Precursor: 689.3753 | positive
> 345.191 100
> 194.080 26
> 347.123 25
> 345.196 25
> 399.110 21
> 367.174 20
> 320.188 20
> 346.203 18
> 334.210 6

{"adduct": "[2M+H]+", "neutral_mass": "344.1848", "formula": "C18H24N4O3", "precursor_ion": "C36H49N8O6+", "fragments": "345.191 C18H25N4O3+; 194.080 C10H12NO3+", "smiles": "Cc1ccn(CC(C)(O)C(=O)N2CCC(c3ccn[nH]3)CC2)c(=O)c1", "name": "1-{2-hydroxy-2-methyl-3-oxo-3-[4-(1H-pyrazol-5-yl)piperidin-1-yl]propyl}-4-methyl-1,2-dihydropyridin-2-one", "instrument": "Bruker timsTOF Pro 2", "collision_energy": "20 eV", "ccs": "242.8"}
